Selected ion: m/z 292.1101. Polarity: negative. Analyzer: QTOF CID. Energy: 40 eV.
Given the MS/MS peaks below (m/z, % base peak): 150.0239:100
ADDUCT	[M-H]-
FORMULA	C14H16FN3O3
FRAGMENTS	150.0239 C7H3FN2O-
SMILES	O=C1C(Nc2nc3cc(F)ccc3o2)CCCN1CCO
